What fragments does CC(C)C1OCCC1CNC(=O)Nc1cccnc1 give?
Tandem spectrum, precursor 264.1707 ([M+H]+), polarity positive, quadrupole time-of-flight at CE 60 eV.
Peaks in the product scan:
Intense (>30%)	95.0610,121.0402
Moderate (5-30%)	78.0344,93.0452,94.0292
Faint (<5%)	68.0506
